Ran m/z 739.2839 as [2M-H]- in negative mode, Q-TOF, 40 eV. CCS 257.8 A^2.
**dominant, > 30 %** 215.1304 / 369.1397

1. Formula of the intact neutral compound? C19H22N4O2S
2. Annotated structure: O=S(=O)(Cc1ccccc1)N1CCN(Cc2nc3ccccc3[nH]2)CC1
